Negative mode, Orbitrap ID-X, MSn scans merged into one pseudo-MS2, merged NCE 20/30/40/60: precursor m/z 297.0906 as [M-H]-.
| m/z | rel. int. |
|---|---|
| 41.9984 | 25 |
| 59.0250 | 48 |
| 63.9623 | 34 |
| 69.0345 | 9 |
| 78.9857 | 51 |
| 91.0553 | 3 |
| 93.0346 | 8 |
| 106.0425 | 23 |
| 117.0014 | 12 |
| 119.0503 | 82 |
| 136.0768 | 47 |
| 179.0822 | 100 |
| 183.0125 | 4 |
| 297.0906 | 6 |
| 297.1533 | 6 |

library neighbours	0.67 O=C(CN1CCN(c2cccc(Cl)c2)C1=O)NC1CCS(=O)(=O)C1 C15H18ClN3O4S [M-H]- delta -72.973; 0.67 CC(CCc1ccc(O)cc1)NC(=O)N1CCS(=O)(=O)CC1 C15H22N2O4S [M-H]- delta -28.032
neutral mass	298.0987
formula	C13H18N2O4S
fragments	179.0822 C9H11N2O2-, 119.0503 C8H7O-, 78.9857 CH3O2S-
smiles	O=C(NCCc1ccc(O)cc1)NC1CCS(=O)(=O)C1
